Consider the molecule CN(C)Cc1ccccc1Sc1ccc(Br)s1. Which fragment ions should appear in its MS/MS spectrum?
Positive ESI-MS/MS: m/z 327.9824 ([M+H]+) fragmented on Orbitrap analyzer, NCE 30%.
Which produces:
202.9985 | 43% / 204.0062 | 100% / 282.9250 | 8% / 327.9825 | 3%
